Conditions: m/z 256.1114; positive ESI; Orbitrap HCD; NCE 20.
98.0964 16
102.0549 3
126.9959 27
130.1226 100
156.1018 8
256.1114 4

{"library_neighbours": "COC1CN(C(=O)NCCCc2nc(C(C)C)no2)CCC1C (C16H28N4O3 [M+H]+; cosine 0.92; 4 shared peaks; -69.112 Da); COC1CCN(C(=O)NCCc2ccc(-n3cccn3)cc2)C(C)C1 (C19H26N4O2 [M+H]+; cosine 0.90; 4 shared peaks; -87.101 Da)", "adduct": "[M+H]+", "candidate_formulas": "C11H17N3O2S (-0.1 ppm), C9H11F2N7 (-1.1 ppm), C10H19ClFNO3 (+1.5 ppm), C9H19FNO4P (+2.2 ppm), C8H15F2N3O4 (+4.2 ppm); 9 CHNOPSFCl formulas within 5 ppm", "formula": "C11H17N3O2S", "fragments": "130.1226 C7H16NO+; 126.9959 C4H3N2OS+; 98.0964 C6H12N+", "smiles": "COC1CCCN(C(=O)Nc2nccs2)CC1"}
